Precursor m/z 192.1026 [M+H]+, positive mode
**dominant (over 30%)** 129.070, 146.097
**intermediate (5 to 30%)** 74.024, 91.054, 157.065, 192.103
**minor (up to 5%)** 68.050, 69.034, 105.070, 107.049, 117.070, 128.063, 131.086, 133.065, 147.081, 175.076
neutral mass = 191.0946
candidate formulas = C8H14FNO3 (-2.3 ppm), C11H13NO2 (+3.6 ppm)
formula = C11H13NO2
neutral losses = CH2O2 (formic acid (or H2O + CO)) to 146.097
smiles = O=C(O)C1CCC(c2ccccc2)N1
instrument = Orbitrap ID-X
collision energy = NCE 30
